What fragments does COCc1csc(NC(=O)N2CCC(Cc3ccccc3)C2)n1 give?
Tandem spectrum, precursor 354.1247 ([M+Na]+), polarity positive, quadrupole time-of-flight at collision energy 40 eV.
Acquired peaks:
86.095 3
112.031 3
119.053 3
124.086 3
161.068 3
161.090 6
161.096 9
172.112 3
184.113 3
189.050 2
193.004 100
194.100 3
195.002 9
354.126 6
